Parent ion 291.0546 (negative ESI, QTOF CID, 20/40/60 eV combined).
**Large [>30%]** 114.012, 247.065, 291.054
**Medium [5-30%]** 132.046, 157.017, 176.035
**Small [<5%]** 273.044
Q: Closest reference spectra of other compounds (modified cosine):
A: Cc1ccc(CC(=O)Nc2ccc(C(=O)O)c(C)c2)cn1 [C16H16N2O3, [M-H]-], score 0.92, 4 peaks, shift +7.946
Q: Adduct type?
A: [M-H]-
Q: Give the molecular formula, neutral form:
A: C14H13ClN2O3
Q: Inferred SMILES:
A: Cc1ccc(C(=O)O)cc1NC(=O)c1cc(Cl)cn1C
